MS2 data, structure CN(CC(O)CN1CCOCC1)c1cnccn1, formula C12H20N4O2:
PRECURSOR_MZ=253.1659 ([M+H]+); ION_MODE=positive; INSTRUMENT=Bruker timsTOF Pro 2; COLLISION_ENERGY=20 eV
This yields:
Peak m/z;height;Annotation
100.0767;0.08;C5H10NO+
122.0719;0.07;C6H8N3+
144.1024;0.08;C7H14NO2+
157.1340;0.02;C8H17N2O+
166.0979;1.00;C8H12N3O+
235.1562;0.05;C12H19N4O+
253.1670;0.25;C12H21N4O2+
